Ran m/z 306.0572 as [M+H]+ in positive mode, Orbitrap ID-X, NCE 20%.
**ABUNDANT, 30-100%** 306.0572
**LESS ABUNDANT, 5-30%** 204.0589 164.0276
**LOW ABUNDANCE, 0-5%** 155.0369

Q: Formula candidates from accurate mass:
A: C13H12ClN5S (-0.9 ppm), C11H8FN7OS (+1.4 ppm), C10H10ClF2N5O2 (+2.7 ppm), C18H11NO2S (-3.7 ppm), C8H16ClNO9 (-4.7 ppm); 34 CHNOPSFCl formulas within 5 ppm
Q: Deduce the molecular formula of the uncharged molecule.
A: C13H12ClN5S
Q: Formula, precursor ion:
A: C13H13ClN5S+
Q: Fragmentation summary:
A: 204.0589 C10H10N3S+, 164.0276 C7H6N3S+, 155.0369 C7H8ClN2+
Q: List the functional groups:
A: thiophene, pyrazole, pyrimidine, aryl chloride
Q: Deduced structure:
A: Clc1cnn(CC2CN(c3ncnc4ccsc34)C2)c1
